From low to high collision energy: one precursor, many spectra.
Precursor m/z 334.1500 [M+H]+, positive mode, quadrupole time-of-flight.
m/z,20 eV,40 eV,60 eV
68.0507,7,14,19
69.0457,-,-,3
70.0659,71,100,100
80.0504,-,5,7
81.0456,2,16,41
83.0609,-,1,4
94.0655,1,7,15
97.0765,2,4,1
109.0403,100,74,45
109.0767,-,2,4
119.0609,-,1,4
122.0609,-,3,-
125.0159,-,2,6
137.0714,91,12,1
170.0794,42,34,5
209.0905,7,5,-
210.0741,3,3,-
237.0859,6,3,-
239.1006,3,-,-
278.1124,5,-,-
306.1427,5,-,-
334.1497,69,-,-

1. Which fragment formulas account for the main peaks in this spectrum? 170.0794 C6H11F3NO+, 70.0659 C4H8N+, 68.0507 C4H6N+
2. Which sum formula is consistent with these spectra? C13H18F3N5O2
3. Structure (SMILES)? CC1C(C(F)(F)F)OCCN1C(=O)c1cn(C2CCNC2)nn1
